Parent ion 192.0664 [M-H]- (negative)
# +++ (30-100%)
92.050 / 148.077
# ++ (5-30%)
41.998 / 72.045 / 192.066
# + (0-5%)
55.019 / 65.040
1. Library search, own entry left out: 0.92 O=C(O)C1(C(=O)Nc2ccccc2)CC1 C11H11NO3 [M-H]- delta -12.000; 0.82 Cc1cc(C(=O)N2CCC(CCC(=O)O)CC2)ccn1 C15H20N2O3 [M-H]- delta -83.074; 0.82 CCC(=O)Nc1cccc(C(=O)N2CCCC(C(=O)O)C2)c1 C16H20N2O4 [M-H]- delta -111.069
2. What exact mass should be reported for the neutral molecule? 193.0739
3. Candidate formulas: C8H13F2NS (0.0 ppm), C10H11NO3 (-1.1 ppm), C5H12ClN5O (+3.3 ppm)
4. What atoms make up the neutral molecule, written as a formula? C10H11NO3
5. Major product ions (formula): 148.077 C9H10NO-; 92.050 C6H6N-; 72.045 C3H6NO-
6. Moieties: carboxylic acid; amide; benzene ring
7. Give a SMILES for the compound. CCC(=O)Nc1cccc(C(=O)O)c1
8. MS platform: Orbitrap ID-X, MSn scans merged into one pseudo-MS2
9. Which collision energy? stepped or merged NCE 20/30/40/60
